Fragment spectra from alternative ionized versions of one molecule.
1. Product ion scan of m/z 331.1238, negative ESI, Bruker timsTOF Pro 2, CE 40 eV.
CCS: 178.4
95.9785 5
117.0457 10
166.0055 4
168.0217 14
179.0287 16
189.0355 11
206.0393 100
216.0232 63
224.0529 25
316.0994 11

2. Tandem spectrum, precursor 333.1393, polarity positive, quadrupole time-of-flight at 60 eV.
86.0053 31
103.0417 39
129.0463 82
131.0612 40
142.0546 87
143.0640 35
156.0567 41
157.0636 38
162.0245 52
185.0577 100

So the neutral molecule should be 332.1311 from 331.1238 as [M-H]-; 332.1320 from 333.1393 as [M+H]+.
formula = C16H20N4O2S
fragments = from the [M+H]+ precursor, 156.0567 C9H6N3+
smiles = CSc1cnn(-c2ccccc2)c1NC(=O)N1CCC(O)CC1
name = 4-hydroxy-N-[4-(methylsulfanyl)-1-phenyl-1H-pyrazol-5-yl]piperidine-1-carboxamide
